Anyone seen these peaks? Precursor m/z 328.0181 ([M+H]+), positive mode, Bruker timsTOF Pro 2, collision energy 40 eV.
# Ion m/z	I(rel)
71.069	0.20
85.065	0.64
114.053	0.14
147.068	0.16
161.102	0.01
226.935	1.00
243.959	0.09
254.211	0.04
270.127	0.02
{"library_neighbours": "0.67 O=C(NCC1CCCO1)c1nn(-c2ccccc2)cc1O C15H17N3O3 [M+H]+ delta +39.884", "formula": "C13H14BrNO4", "precursor_ion": "C13H15BrNO4+", "fragments": "226.935 C8H4BrO3+; 147.068 C9H9NO+; 85.065 C5H9O+", "smiles": "COC1CC(NC(=O)c2cc(Br)cc(C(=O)O)c2)C1"}
